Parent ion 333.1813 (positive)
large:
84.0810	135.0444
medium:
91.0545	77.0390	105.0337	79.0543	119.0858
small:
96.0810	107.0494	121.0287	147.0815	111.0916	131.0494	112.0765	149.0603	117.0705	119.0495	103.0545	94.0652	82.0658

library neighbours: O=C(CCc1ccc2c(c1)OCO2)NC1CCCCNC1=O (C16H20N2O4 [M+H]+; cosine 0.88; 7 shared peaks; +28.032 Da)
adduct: [M+H]+
candidate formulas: C10H26ClFN6O3 (+0.4 ppm), C18H24N2O4 (+1.3 ppm), C13H24F4N2O3 (+5.2 ppm), C11H21FN8O3 (+5.9 ppm), C21H26ClF (+10.0 ppm); 36 CHNOPSFCl formulas within 10 ppm
formula: C18H24N2O4
rdbe: 8
smiles: CC1(C)Cc2cccc(OCC(=O)NC3CCCCNC3=O)c2O1
name: 2-[(2,2-dimethyl-2,3-dihydro-1-benzofuran-7-yl)oxy]-N-(2-oxoazepan-3-yl)acetamide
instrument: Bruker timsTOF Pro 2
collision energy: 60 eV
ccs: 179.2
